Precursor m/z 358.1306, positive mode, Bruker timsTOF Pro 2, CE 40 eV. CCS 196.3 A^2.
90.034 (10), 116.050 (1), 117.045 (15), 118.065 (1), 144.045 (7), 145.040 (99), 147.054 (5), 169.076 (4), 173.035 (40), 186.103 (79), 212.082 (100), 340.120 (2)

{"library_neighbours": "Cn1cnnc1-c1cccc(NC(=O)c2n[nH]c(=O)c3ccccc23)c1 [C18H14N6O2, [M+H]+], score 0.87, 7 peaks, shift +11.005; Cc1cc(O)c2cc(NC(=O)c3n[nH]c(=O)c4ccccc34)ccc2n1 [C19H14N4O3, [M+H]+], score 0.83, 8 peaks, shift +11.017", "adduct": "[M+H]+", "formula": "C20H15N5O2", "fragments": "212.082 C12H10N3O+, 186.103 C11H12N3+, 173.035 C9H5N2O2+, 145.040 C8H5N2O+, 117.045 C7H5N2+", "smiles": "Cc1nccc(-c2cccc(NC(=O)c3n[nH]c(=O)c4ccccc34)c2)n1"}
